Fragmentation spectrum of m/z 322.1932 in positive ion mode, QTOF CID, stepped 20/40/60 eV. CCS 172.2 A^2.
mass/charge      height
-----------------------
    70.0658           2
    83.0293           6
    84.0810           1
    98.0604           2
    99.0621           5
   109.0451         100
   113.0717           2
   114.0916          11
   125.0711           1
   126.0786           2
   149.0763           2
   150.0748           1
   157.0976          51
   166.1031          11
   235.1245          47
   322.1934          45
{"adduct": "[M+H]+", "formula": "C17H24FN3O2", "name": "3-cyclopropyl-3-[(2-fluorophenyl)methyl]-1-[2-(morpholin-4-yl)ethyl]urea", "smiles": "O=C(NCCN1CCOCC1)N(Cc1ccccc1F)C1CC1"}
